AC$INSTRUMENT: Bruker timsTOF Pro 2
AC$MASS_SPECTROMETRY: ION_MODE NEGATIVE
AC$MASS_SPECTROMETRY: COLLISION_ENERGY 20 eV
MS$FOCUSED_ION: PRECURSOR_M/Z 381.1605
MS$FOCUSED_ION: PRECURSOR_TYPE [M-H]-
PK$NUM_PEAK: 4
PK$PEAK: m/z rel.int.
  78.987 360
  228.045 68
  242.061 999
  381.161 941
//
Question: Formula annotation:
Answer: C17H26N4O4S
Question: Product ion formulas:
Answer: 242.061 C9H12N3O3S-; 228.045 C8H10N3O3S-; 78.987 CH3O2S-
Question: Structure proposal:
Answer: CC1CCC(NC(=O)Cn2cnc3c(c2=O)CCN(S(C)(=O)=O)C3)CC1
Question: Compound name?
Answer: 2-{7-methanesulfonyl-4-oxo-3H,4H,5H,6H,7H,8H-pyrido[3,4-d]pyrimidin-3-yl}-N-(4-methylcyclohexyl)acetamide
